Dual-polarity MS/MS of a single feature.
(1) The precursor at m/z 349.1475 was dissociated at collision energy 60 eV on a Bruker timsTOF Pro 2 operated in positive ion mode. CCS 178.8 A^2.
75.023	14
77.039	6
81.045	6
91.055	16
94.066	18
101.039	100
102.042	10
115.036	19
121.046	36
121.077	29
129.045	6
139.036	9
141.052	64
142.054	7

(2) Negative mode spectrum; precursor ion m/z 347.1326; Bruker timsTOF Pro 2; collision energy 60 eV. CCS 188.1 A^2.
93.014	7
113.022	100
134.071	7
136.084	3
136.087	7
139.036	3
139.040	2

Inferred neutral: 348.1402 from 349.1475 as [M+H]+, 348.1399 from 347.1326 as [M-H]-
{"formula": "C17H18F2N4O2", "fragments": "from the [M-H]- precursor, 136.087 C7H10N3-, 134.071 C7H8N3-, 113.022 C6H3F2-, 93.014 C6H2F-", "smiles": "CC(NC(=O)C(=O)NC1CCc2[nH]ncc2C1)c1ccc(F)c(F)c1", "name": "N'-[1-(3,4-difluorophenyl)ethyl]-N-(4,5,6,7-tetrahydro-1H-indazol-5-yl)ethanediamide"}
